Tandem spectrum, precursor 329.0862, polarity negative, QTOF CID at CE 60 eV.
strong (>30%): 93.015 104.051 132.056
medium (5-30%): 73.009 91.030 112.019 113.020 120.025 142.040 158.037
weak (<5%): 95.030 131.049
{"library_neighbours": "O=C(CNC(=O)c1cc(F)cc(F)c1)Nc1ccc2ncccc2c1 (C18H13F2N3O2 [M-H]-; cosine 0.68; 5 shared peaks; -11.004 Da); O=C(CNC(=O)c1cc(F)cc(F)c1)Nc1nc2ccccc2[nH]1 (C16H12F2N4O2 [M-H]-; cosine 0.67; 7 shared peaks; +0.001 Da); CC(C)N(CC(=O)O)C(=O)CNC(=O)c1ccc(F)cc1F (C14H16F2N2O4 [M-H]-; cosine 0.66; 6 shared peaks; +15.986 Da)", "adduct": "[M-H]-", "neutral_mass": "330.0928", "candidate_formulas": "C12H24Cl2N2O2S (-0.2 ppm), C11H10N10O3 (-0.8 ppm), C10H20ClFN4O3S (+1.8 ppm), C16H12F2N4O2 (+2.0 ppm); 78 CHNOPSFCl formulas within 10 ppm", "formula": "C16H12F2N4O2", "fragments": "132.056 C7H6N3-, 113.020 C6H3F2-, 93.015 C6H2F-", "groups": "amide, benzene ring, pyrazole, aryl fluoride", "smiles": "O=C(CNC(=O)c1ccc(F)cc1F)Nc1ccc2c[nH]nc2c1", "name": "2-[(2,4-difluorophenyl)formamido]-N-(2H-indazol-6-yl)acetamide"}
